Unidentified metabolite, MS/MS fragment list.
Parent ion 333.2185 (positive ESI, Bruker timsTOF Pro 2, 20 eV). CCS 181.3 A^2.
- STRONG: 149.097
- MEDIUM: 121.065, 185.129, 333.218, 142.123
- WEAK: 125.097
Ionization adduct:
[M+H]+
Determine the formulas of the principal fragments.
185.129 C9H17N2O2+; 149.097 C10H13O+; 121.065 C8H9O+
Write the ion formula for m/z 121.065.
C8H9O+
Neutral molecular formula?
C19H28N2O3
Double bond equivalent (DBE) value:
7
Putative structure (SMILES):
CCC(NC(=O)NC1C2CCOC2C1(C)C)c1ccccc1OC
